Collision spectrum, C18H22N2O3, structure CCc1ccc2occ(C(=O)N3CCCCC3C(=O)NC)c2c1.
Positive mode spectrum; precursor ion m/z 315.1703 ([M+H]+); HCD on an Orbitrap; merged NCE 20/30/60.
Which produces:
173.060		100 C11H9O2+;
256.133		48 C16H18NO2+;
284.129		19 C17H18NO3+;
115.054		3 C9H7+;
117.070		2 C9H9+
